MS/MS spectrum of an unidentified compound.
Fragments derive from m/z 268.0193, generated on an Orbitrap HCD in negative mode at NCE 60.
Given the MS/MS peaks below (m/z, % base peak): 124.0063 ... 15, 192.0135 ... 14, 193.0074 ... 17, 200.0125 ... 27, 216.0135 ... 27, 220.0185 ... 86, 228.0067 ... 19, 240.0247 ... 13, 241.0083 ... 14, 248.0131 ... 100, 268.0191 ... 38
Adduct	[M]-
Fragments	240.0247 C12H2F2N4-, 216.0135 C11H2F2N2O-
Formula	C13H2F2N4O
Rdbe	14
Smiles	N#Cc1nc2c(nc1C#N)-c1cc(F)c(F)cc1C2=O
Name	NQO1 substrate
